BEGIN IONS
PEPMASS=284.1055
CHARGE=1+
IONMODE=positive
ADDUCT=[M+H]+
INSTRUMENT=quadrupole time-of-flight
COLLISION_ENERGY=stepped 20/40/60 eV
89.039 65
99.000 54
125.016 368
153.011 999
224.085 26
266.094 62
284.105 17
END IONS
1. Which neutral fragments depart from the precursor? H2O (water) to 266.094
2. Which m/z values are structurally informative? 125.016 = chlorobenzyl
3. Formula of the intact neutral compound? C14H18ClNO3
4. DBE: 6
5. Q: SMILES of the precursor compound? Cc1cccc(C(=O)N(CCC(=O)O)C(C)C)c1Cl
